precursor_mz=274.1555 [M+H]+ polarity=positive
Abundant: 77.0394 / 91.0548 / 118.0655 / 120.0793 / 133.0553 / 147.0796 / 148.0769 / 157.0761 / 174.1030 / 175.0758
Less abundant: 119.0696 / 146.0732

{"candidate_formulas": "C10H22F3N3S (-1.6 ppm), C15H19N3O2 (+1.8 ppm), C10H20ClN7 (+5.0 ppm); 12 CHNOPSFCl formulas within 10 ppm", "formula": "C15H19N3O2", "precursor_ion": "C15H20N3O2+", "smiles": "COc1c(C)ccc(NCc2noc(C3CC3)n2)c1C", "instrument": "Bruker timsTOF Pro 2", "collision_energy": "60 eV", "ccs": "168.6"}
